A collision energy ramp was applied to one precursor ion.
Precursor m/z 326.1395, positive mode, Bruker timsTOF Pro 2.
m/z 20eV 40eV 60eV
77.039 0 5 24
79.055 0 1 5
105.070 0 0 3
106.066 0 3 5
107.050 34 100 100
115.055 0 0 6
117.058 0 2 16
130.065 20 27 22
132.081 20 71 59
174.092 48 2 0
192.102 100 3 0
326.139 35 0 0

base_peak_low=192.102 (C11H14NO2+); base_peak_high=107.050 (C7H7O+)
ADDUCT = [M+H]+
FRAGMENTS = 192.102 C11H14NO2+; 174.092 C11H12NO+; 132.081 C9H10N+; 130.065 C9H8N+; 117.058 C8H7N+; 107.050 C7H7O+; 77.039 C6H5+
FORMULA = C19H19NO4
SMILES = O=C(O)CC1CCN(C(=O)Cc2ccc(O)cc2)c2ccccc21
